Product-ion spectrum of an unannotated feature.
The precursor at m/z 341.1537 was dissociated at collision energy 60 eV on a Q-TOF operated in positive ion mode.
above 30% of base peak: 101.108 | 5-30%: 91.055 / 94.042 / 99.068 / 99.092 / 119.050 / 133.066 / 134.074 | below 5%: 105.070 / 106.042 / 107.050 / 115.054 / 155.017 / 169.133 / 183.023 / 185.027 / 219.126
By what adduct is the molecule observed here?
[M+H]+
Neutral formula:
C16H24N2O4S
Please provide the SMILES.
C1CN(C(=O)CCCOc2ccc(S(C)(=O)=O)cc2)CCN1C
